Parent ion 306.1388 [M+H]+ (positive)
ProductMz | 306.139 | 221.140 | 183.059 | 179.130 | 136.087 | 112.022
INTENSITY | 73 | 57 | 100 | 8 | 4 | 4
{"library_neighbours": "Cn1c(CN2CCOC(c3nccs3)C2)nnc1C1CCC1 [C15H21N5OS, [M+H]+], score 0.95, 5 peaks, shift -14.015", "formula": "C14H19N5OS", "precursor_ion": "C14H20N5OS+", "smiles": "c1cnc(C2CN(Cc3nnc(C)n3C3CC3)CCO2)s1", "instrument": "Bruker timsTOF Pro 2", "collision_energy": "20 eV", "ccs": "166.9"}
